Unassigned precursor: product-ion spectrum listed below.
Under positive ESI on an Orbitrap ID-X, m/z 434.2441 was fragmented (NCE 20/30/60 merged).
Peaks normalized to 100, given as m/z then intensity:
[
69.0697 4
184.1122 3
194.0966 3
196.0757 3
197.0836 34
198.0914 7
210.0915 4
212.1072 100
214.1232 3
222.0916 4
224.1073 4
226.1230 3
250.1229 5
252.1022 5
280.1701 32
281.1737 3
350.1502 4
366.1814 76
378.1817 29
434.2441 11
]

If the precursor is [M+H]+, then M = 434.2441 - 1.0073 = 433.2368 Da.
Q: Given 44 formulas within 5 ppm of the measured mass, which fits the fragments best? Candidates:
C26H31N3O3 +0.7 ppm, 100%
C19H31N9OS -0.9 ppm, 100%
C21H32ClN7O +2.6 ppm, 87%
C20H32N7O2P +3.0 ppm, 89%
Coverage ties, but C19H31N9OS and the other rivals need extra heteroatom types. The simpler C26H31N3O3 is right (+0.7 ppm; RDBE 13).
Assigned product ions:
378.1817 C22H24N3O3+, loss of C4H8
366.1814 C21H24N3O3+, loss of C5H8
280.1701 C19H22NO+, loss of C7H10N2O2
212.1072 C14H14NO+, loss of C12H18N2O2
197.0836 C13H11NO+, loss of C13H21N2O2
Record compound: Asperversiamide F [C26H31N3O3] C=CC(C)(C)c1[nH]c2cc3c(cc2c1CC1NC(=O)C2CCCN2C1=O)C=CC(C)(C)O3
Taxonomic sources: Paecilomyces variotii, Aspergillus versicolor
